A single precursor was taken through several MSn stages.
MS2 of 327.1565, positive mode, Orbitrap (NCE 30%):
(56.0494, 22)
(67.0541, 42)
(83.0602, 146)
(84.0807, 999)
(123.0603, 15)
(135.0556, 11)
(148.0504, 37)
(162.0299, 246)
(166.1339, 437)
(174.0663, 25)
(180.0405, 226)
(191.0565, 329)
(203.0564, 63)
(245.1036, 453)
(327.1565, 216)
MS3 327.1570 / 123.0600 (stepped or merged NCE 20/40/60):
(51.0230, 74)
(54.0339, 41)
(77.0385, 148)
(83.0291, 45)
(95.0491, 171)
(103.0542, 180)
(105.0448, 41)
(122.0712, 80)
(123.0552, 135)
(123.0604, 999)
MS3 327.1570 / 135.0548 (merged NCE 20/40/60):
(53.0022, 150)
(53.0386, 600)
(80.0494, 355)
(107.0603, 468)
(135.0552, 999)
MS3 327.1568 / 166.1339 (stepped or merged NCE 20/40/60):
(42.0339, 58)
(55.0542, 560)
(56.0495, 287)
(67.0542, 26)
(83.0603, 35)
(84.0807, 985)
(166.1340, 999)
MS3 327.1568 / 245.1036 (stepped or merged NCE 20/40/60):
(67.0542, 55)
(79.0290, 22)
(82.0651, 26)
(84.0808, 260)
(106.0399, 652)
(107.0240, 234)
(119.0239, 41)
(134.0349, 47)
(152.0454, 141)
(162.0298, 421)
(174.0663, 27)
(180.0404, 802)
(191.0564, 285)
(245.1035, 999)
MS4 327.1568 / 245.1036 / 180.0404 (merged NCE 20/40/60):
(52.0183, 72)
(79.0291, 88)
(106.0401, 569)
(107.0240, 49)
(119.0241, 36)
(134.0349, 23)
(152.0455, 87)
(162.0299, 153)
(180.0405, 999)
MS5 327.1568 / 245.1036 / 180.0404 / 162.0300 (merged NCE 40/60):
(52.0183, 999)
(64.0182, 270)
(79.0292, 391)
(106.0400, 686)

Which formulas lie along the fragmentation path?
C16H19N6O2+, minus C7H3N3O2 gives C9H16N3+
C16H19N6O2+, minus C4H6N2 gives C12H13N4O2+
Which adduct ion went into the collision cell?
[M+H]+
From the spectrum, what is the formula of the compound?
C16H18N6O2
SMILES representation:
Cc1cnn(C2CCN(C(=O)c3ccnc4[nH]c(=O)[nH]c34)CC2)c1
